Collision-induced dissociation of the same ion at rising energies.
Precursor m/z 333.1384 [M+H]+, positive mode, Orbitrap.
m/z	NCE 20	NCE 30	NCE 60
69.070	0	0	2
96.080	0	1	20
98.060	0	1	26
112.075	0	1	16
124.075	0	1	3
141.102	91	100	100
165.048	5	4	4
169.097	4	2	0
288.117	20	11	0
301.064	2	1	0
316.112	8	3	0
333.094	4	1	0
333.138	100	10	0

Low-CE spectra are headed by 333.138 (C16H21N4O2S+); high-CE spectra are headed by 141.102 (C7H13N2O+).
Peak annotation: 288.117 C15H18N3OS+, 141.102 C7H13N2O+, 112.075 C6H10NO+, 98.060 C5H8NO+, 96.080 C6H10N+. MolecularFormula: C16H20N4O2S. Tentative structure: Cc1ccc2nc(NC(=O)CN3CCC(C(N)=O)CC3)sc2c1.
